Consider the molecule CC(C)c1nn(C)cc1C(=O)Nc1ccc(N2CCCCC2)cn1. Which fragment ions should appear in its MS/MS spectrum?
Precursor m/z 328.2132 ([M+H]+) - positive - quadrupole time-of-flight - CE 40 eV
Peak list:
151.0873 100
161.1083 27
310.2035 25
133.0771 12
123.0562 10
123.0925 7
125.1082 6
204.1142 5
83.0611 3
179.1185 2
